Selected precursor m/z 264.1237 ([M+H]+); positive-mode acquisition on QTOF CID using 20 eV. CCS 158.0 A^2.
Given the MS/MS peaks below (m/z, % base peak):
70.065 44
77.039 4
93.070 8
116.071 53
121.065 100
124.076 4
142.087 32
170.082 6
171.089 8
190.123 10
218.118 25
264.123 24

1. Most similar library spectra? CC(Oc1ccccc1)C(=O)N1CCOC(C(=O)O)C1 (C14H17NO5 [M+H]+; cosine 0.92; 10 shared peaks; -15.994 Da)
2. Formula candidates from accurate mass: C7H17N7O2S (-0.1 ppm), C7H14F5N5 (-1.9 ppm), C14H17NO4 (+2.5 ppm), C9H17F4NO3 (+7.5 ppm), C7H14FN7O3 (+8.4 ppm); 15 CHNOPSFCl formulas within 10 ppm
3. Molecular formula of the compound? C14H17NO4
4. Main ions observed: 121.065 C8H9O+, 116.071 C5H10NO2+, 70.065 C4H8N+
5. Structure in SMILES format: c1cccc(OC(C)C(=O)N2CCCC2C(=O)O)c1
